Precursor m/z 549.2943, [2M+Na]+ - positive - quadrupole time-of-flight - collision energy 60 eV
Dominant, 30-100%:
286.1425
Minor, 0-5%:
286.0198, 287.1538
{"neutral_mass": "263.1521", "formula": "C15H21NO3", "precursor_ion": "C30H42N2NaO6+"}
